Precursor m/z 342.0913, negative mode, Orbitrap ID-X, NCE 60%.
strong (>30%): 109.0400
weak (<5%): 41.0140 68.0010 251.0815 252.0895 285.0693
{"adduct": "[M-H]-", "neutral_mass": "343.0991", "candidate_formulas": "C9H18F5N3O3S (-1.0 ppm), C17H17N3O3S (-1.4 ppm), C10H14FN9O2S (+3.1 ppm); 41 CHNOPSFCl formulas within 5 ppm", "formula": "C17H17N3O3S", "precursor_ion": "C17H16N3O3S-", "smiles": "O=C(Nc1nc(-c2ccc3c(c2)N(C)C(=O)CO3)c(C)s1)C1CC1"}
